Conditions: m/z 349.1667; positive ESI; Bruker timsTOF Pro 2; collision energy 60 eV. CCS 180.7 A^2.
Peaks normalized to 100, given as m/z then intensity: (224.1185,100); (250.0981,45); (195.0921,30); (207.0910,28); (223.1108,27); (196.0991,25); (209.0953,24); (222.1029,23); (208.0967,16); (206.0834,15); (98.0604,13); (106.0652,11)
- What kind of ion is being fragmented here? [M+H]+
- What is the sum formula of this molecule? C20H20N4O2
- SMILES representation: Cn1c(-c2cccc(NC(=O)C3CCNC(=O)C3)c2)nc2ccccc21
- What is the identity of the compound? N-[3-(1-methyl-1H-1,3-benzodiazol-2-yl)phenyl]-2-oxopiperidine-4-carboxamide
